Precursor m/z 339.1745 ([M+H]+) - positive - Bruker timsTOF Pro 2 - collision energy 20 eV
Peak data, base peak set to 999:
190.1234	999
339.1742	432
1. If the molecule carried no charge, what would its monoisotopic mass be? 338.1664
2. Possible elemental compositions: C17H26N2O3S (+2.4 ppm), C14H24F6O2 (-2.4 ppm), C14H25ClF2N4O (-3.8 ppm), C9H22F4N6O3 (-5.1 ppm), C16H25F3O4 (-9.7 ppm); 43 CHNOPSFCl formulas within 10 ppm
3. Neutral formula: C17H26N2O3S
4. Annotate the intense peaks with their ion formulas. 190.1234 C12H16NO+
5. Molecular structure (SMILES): COc1ccccc1N1CCCC(NC2CCCS(=O)(=O)C2)C1
